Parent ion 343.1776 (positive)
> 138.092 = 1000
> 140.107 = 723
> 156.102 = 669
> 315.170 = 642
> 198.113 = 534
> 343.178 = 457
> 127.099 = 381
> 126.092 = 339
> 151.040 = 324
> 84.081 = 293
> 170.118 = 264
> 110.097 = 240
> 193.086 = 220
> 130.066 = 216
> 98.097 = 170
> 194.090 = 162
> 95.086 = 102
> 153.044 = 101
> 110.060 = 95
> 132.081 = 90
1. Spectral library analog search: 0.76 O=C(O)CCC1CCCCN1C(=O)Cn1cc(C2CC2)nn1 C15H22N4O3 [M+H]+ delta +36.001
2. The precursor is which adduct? [M+H]+
3. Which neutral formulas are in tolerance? C11H28ClN6O2P (+1.0 ppm), C18H22N4O3 (+3.3 ppm), C18H22F4N2 (-4.6 ppm), C13H28F2N4S2 (-5.9 ppm); 47 CHNOPSFCl formulas within 10 ppm
4. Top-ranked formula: C18H22N4O3
5. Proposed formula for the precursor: C18H23N4O3+
6. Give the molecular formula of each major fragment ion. 198.113 C10H16NO3+, 170.118 C9H16NO2+, 156.102 C8H14NO2+, 151.040 C8H7O3+, 140.107 C8H14NO+, 138.092 C8H12NO+, 126.092 C7H12NO+, 84.081 C5H10N+
7. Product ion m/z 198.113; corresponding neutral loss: C8H7N3
8. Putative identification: 3-{1-[2-(4-phenyl-1H-1,2,3-triazol-1-yl)acetyl]piperidin-2-yl}propanoic acid
9. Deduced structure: O=C(O)CCC1CCCCN1C(=O)Cn1cc(-c2ccccc2)nn1
10. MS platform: Bruker timsTOF Pro 2
11. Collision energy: stepped 20/40/60 eV
12. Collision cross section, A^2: 184.1
